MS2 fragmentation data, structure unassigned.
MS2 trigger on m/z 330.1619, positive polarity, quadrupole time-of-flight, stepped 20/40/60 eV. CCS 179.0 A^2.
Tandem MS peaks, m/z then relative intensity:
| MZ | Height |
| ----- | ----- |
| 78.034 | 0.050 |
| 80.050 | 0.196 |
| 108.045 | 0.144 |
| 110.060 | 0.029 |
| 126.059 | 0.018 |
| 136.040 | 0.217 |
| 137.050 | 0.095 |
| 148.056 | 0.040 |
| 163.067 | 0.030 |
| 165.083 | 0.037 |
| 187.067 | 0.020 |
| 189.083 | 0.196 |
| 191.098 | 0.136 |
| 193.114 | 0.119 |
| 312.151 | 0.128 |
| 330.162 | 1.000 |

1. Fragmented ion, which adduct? [M+H]+
2. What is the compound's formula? C18H20FN3O2
3. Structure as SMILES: C1CCCN(c2ccc(F)cc2NC(=O)c2ccn(C)c(=O)c2)C1
